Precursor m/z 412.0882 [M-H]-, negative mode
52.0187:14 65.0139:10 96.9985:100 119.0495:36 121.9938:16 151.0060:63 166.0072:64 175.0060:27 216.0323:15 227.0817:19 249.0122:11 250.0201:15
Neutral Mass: 413.0965
Candidate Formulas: C11H26ClFN3O6PS (+0.6 ppm), C13H15F4N5O6 (-0.9 ppm), C21H20ClN3O2S (-2.4 ppm), C10H25ClFN5O5S2 (-3.6 ppm); 102 CHNOPSFCl formulas within 5 ppm
Formula: C21H20ClN3O2S
Smiles: COc1ccc(CCC(=O)Nc2c3c(nn2-c2ccc(Cl)cc2)CSC3)cc1
Instrument: Orbitrap ID-X
Collision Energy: NCE 60%
